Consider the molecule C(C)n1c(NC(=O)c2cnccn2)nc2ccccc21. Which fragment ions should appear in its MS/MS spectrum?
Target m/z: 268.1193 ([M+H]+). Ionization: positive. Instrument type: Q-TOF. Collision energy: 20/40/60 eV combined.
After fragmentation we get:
mass;rel. int.;annotation
79.031;4;C4H3N2+
81.046;7;C4H5N2+
105.046;5;
132.057;12;C7H6N3+
160.051;54;C8H6N3O+
170.072;4;C10H8N3+
188.083;68;C10H10N3O+
268.120;100;C14H14N5O+
CCS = 158.0
